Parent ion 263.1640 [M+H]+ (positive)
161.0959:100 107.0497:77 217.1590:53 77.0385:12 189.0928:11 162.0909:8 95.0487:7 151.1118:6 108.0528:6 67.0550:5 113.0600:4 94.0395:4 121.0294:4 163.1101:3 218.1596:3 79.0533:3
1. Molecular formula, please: C16H22O3
2. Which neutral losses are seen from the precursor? CH2O2 (formic acid (or H2O + CO)) to 217.1590
3. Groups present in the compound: carboxylic acid, benzene ring
4. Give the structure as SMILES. c1(OCC(C)C)ccc(C2(C(=O)O)CCCC2)cc1
5. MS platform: Bruker timsTOF Pro 2
6. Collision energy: 20/40/60 eV combined
7. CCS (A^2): 167.8
